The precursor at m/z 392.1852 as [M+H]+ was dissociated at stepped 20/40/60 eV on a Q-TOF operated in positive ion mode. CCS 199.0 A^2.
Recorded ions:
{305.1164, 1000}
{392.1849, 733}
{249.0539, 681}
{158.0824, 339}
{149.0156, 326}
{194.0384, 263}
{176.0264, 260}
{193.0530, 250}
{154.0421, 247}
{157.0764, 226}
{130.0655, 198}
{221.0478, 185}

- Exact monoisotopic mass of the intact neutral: 391.1775
- Which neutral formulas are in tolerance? C19H26ClN5O2 (+1.1 ppm), C11H31Cl2N9S (-5.4 ppm), C12H31ClFN7S2 (+6.2 ppm), C12H25N9O4S (+7.4 ppm); 87 CHNOPSFCl formulas within 10 ppm
- What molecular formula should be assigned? C19H26ClN5O2
- Annotated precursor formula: C19H27ClN5O2+
- Label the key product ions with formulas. 305.1164 C15H18ClN4O+, 249.0539 C11H10ClN4O+, 194.0384 C10H9ClNO+, 158.0824 C10H10N2+, 149.0156 C9H6Cl+
- Annotated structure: N1(C(CNC(=O)c2cn(C(C)(C)C)nn2)c2ccccc2Cl)CCOCC1
